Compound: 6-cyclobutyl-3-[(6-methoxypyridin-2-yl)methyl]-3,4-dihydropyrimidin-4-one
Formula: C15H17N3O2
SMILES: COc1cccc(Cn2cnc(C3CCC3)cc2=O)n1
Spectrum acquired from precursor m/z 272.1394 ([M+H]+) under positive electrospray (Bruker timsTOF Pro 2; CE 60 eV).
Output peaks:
peakList = [(79.0424, 100.0, "C5H5N+"), (107.0372, 59.4, "C6H5NO+"), (77.0393, 57.0, "C6H5+"), (92.0501, 29.7, "C6H6N+"), (122.0609, 29.6, "C7H8NO+"), (94.0656, 28.8, "C6H8N+"), (93.0579, 18.1, "C6H7N+"), (96.0449, 10.6, "C5H6NO+"), (78.0343, 5.2, "C5H4N+"), (81.0340, 3.8), (106.0294, 3.5, "C6H4NO+"), (121.0532, 3.0, "C7H7NO+"), (95.0495, 2.5), (90.0341, 2.1, "C6H4N+")]
